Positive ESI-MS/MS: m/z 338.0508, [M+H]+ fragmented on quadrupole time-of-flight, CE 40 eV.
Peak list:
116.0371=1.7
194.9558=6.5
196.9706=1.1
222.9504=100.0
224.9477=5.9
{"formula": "C14H16BrN3O2", "smiles": "CN(CC1(CO)CC1)C(=O)c1cnn2cccc(Br)c12"}
